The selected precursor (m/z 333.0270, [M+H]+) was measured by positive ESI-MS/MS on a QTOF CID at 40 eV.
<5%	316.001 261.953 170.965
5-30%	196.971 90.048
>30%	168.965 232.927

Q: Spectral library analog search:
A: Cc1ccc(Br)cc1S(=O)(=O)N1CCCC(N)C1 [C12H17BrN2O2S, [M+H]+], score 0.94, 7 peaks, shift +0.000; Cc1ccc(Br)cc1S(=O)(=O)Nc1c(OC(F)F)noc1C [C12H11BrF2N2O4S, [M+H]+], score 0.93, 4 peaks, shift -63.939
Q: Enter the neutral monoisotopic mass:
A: 332.0194
Q: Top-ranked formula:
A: C12H17BrN2O2S
Q: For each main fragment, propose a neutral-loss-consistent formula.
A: 316.001 C12H15BrNO2S+, 232.927 C7H6BrO2S+, 168.965 C7H6Br+, 90.048 C7H6+
Q: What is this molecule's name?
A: 1-(4-bromo-3-methylbenzenesulfonyl)piperidin-3-amine
Q: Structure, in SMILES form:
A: Cc1cc(S(=O)(=O)N2CCCC(N)C2)ccc1Br
